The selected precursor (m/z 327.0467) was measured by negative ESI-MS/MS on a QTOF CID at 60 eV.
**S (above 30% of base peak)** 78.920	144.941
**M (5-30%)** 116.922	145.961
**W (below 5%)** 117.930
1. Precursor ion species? [M-H]-
2. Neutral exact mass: 328.0535
3. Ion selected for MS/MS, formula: C12H16BrN4O2-
4. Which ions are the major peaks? 144.941 C3H2BrN2-; 78.920 Br-
5. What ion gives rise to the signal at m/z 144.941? C3H2BrN2-
6. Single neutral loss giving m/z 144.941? C9H14N2O2
7. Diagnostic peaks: 78.920 = bromide
8. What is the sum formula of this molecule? C12H17BrN4O2
9. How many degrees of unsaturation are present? 6
10. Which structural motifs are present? amide; lactam; pyrazole; aryl bromide
11. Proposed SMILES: CCn1ncc(Br)c1C(=O)NC1CCC(=O)N(C)C1
